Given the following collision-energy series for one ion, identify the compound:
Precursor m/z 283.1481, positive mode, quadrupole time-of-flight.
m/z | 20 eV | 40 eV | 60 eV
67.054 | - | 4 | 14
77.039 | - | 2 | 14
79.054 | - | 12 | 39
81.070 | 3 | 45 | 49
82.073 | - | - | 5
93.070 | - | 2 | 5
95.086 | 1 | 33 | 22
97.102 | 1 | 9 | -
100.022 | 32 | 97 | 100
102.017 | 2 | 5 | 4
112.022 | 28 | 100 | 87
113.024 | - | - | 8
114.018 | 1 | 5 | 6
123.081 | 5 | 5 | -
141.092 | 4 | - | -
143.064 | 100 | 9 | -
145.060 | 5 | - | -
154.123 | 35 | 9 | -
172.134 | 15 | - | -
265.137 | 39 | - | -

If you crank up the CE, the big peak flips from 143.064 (C6H11N2S+) to 100.022 (C4H6NS+).
- In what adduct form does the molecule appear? [M+H]+
- What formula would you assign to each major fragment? 265.137 C14H21N2OS+, 172.134 C9H18NO2+, 154.123 C9H16NO+, 143.064 C6H11N2S+, 112.022 C5H6NS+, 100.022 C4H6NS+, 95.086 C7H11+, 81.070 C6H9+
- So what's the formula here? C14H22N2O2S
- Structural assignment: CN(CCc1nccs1)C(=O)CC1CCCCC1O
